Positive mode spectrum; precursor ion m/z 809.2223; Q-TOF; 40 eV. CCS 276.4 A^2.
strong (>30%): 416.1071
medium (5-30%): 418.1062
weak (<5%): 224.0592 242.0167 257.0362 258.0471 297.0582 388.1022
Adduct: [2M+Na]+
Formula: C19H16FN7S
Smiles: C=CCn1c(SCc2nnnn2-c2ccccc2)nnc1-c1ccccc1F
